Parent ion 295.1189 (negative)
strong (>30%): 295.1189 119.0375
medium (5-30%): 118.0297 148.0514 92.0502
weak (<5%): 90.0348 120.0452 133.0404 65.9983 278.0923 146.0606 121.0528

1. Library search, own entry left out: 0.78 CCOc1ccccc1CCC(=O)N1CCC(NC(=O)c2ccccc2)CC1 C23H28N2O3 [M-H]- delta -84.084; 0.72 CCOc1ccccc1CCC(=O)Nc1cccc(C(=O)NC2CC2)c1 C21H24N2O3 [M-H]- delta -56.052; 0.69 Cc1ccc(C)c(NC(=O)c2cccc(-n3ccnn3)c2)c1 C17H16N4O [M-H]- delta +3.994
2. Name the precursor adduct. [M-H]-
3. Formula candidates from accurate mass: C11H17ClN8 (-1.0 ppm), C9H13FN10O (+1.3 ppm), C9H21FN6S2 (+2.9 ppm), C16H16N4O2 (-3.9 ppm), C9H21N4O5P (+4.1 ppm); 16 CHNOPSFCl formulas within 5 ppm
4. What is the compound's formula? C16H16N4O2
5. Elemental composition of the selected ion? C16H15N4O2-
6. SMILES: N(=Nc1ccc2c(c1)CCC(=O)N2)c1cc(C)c(O)cc1N
7. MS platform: Orbitrap ID-X, MSn scans merged into one pseudo-MS2
8. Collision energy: merged NCE 20/40/45/60
